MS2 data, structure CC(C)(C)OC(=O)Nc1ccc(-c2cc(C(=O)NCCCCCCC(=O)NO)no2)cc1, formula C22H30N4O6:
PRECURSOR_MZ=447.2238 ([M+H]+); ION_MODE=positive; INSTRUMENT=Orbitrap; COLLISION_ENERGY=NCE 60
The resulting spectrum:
249.0510 ... 236; 164.0344 ... 234; 156.0557 ... 382 "C9H6N3+"; 110.0965 ... 138 "C7H12N+"; 93.0699 ... 140 "C7H9+"; 83.0856 ... 779 "C6H11+"; 69.0699 ... 245 "C5H9+"; 55.0543 ... 999 "C4H7+"
